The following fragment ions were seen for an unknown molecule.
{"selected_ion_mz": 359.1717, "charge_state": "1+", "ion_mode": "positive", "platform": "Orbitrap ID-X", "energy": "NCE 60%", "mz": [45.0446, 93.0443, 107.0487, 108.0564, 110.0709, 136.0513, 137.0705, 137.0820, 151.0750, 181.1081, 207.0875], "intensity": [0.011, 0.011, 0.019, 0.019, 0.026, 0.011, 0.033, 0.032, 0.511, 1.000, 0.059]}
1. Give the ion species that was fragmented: [M+H]+
2. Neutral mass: 358.1641
3. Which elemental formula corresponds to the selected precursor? C18H23N4O4+
4. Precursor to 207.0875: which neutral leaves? C9H12O2
5. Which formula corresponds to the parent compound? C18H22N4O4
6. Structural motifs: amide, methoxy, aniline nitrogen, benzene ring, morpholine, pyrimidine
7. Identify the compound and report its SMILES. COc1ccc(CC(=O)Nc2cc(N3CCOCC3)ncn2)cc1OC
